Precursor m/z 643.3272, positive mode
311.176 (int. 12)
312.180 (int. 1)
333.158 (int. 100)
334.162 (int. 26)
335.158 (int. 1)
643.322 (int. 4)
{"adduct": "[2M+Na]+", "formula": "C19H22N2O2", "instrument": "Bruker timsTOF Pro 2", "collision_energy": "20 eV", "ccs": "261.5"}
